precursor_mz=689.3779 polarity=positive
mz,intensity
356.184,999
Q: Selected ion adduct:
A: [2M+Na]+
Q: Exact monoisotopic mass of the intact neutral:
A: 333.1940
Q: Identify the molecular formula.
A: C19H27NO4
Q: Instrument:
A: Bruker timsTOF Pro 2
Q: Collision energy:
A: 60 eV
Q: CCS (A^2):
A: 258.6
